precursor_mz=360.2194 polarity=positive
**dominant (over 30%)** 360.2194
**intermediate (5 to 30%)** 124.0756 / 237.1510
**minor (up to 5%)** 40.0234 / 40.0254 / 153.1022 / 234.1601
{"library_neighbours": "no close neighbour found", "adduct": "[M+H]+", "formula": "C19H26FN5O", "smiles": "n1cnc(CC)c(F)c1N1CC2CN(Cc3ncoc3C(C)C)CC2C1", "instrument": "Orbitrap ID-X", "collision_energy": "NCE 20"}
